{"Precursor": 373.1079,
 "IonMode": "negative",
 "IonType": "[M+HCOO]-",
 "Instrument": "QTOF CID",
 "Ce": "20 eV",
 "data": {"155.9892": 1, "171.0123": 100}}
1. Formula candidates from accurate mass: C14H20N2O5S (+1.2 ppm), C15H22ClN2O2P (-3.2 ppm), C14H27Cl2O2P (-8.8 ppm); 66 CHNOPSFCl formulas within 10 ppm
2. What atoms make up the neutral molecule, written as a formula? C14H20N2O5S
3. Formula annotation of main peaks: 171.0123 C7H7O3S-
4. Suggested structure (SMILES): CS(=O)(=O)c1ccc(OCCNC(=O)N2CCOCC2)cc1
